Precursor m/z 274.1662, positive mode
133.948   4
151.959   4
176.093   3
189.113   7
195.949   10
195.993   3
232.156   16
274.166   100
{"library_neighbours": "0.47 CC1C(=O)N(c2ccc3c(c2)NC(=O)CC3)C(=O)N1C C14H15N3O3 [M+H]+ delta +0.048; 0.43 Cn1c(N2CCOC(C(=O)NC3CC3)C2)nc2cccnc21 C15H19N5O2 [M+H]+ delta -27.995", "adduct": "[M+H]+", "neutral_mass": "273.1590", "candidate_formulas": "C14H19N5O (-0.1 ppm), C14H27NS2 (+1.6 ppm), C11H20FN5O2 (-4.3 ppm), C9H19F4N5 (+4.6 ppm), C13H23NO5 (+4.8 ppm); 6 CHNOPSFCl formulas within 5 ppm", "formula": "C14H19N5O", "fragments": "232.156 C12H18N5+; 189.113 C10H13N4+", "smiles": "CC(=O)N1CCN(c2ncnc3[nH]c(C)c(C)c23)CC1", "instrument": "Orbitrap ID-X", "collision_energy": "NCE 20"}
